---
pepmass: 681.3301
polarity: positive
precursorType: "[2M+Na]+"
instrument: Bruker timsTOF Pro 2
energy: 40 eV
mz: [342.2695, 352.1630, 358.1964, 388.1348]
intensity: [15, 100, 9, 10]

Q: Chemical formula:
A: C16H22F3N3O
